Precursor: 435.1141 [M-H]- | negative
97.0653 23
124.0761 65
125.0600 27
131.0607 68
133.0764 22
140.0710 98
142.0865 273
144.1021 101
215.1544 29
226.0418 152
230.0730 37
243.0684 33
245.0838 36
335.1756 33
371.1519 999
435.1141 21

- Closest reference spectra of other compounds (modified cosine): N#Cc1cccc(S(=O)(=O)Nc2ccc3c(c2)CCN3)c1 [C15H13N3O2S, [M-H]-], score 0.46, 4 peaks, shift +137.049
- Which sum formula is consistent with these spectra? C21H25ClN2O4S
- Fragmentation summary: 371.1519 C21H24ClN2O2-, 245.0838 C14H14ClN2-, 230.0730 C14H13ClN-, 226.0418 C14H9ClN-, 144.1021 C7H14NO2-, 142.0865 C7H12NO2-, 131.0607 C8H7N2-, 124.0761 C7H10NO-
- Groups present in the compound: carboxylic acid; secondary amine; aniline nitrogen; sulfonamide; benzene ring; aryl chloride
- What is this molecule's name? Tianeptine
- Give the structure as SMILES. CN1c2ccccc2C(NCCCCCCC(=O)O)c2ccc(Cl)cc2S1(=O)=O
- MS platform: Orbitrap ID-X
- CE: NCE 30%
